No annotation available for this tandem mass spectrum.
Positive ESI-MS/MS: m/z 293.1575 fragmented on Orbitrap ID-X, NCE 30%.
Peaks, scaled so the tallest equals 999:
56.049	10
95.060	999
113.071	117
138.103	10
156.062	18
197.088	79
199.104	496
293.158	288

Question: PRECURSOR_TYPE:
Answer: [M+H]+
Question: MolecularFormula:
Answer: C15H18F2N4
Question: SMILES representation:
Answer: Cc1cc(CN2CCN(c3cccc(F)c3F)CC2)n[nH]1
